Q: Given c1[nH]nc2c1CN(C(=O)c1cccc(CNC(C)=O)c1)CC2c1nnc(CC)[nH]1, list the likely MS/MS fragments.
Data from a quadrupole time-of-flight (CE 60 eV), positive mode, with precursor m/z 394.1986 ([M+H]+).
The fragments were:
77.039 11
92.050 17
106.066 83
107.059 12
119.060 17
134.062 31
159.080 14
174.103 16
175.099 40
176.072 32
185.083 13
202.110 100
Collision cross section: 192.4
